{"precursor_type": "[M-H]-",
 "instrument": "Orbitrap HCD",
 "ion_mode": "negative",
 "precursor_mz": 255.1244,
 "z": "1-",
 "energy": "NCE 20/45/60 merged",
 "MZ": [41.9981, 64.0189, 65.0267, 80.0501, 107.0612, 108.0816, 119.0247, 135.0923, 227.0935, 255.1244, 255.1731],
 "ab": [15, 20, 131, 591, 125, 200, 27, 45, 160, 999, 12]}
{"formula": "C14H16N4O", "fragments": "227.0935 C12H11N4O-, 135.0923 C8H11N2-, 107.0612 C6H7N2-, 80.0501 C5H6N-, 65.0267 C4H3N-", "smiles": "Cn1ncc(C2CCC2)c1C(=O)Nc1ccncc1"}
